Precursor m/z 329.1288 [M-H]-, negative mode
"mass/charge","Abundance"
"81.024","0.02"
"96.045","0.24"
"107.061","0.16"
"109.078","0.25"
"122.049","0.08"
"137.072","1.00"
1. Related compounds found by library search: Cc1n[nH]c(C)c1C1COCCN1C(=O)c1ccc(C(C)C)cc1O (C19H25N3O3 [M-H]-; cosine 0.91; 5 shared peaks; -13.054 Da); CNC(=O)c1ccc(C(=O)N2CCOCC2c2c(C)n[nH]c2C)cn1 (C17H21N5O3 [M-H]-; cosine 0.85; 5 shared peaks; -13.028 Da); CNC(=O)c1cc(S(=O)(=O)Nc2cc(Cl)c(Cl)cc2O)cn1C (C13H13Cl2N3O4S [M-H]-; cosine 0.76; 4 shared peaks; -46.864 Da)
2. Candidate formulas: C13H22N4O4S (-0.3 ppm), C21H18N2O2 (-2.3 ppm), C14H23F4O2P (-3.3 ppm), C14H23N2O5P (+4.9 ppm); 57 CHNOPSFCl formulas within 10 ppm
3. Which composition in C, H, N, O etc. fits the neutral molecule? C13H22N4O4S
4. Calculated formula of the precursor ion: C13H21N4O4S-
5. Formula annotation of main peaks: 137.072 C7H9N2O-; 109.078 C6H9N2-; 96.045 C5H6NO-
6. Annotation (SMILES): S(C)(=O)(=O)N(C)CC(=O)N1CCOCC1c1c(C)n[nH]c1C
7. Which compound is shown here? N-{2-[3-(3,5-dimethyl-1H-pyrazol-4-yl)morpholin-4-yl]-2-oxoethyl}-N-methylmethanesulfonamide
8. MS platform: Bruker timsTOF Pro 2
9. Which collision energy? 40 eV
10. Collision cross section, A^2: 180.5
